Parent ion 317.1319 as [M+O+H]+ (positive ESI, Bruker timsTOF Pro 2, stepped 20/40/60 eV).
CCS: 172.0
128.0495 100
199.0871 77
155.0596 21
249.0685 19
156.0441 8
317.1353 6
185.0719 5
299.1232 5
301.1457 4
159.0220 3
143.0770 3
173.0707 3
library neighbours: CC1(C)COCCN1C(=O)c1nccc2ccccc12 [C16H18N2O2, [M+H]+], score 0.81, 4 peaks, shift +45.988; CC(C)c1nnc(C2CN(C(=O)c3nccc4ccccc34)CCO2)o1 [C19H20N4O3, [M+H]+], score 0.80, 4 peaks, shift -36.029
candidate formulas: C17H20N2OS (+0.2 ppm), C9H17ClN10 (-9.7 ppm), C9H21FN4O4S (+9.8 ppm); 39 CHNOPSFCl formulas within 10 ppm
formula: C17H20N2OS
fragments: 199.0871 C12H11N2O+, 155.0596 C10H7N2+, 128.0495 C9H6N+
smiles: O=C(NCCSC1CCCC1)c1ccc2ccccc2n1
